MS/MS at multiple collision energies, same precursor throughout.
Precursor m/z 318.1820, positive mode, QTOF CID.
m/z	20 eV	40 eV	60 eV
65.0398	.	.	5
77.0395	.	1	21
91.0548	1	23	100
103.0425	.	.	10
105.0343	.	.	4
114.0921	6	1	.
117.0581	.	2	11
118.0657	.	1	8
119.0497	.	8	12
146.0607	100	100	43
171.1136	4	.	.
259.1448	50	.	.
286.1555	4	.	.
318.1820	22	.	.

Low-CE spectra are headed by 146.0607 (C9H8NO+); high-CE spectra are headed by 91.0548 (C7H7+).
1. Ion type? [M+H]+
2. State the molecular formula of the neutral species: C17H23N3O3
3. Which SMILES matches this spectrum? CNC(=O)C1(COC)CCCN1Cc1ccc(OC)c(C#N)c1
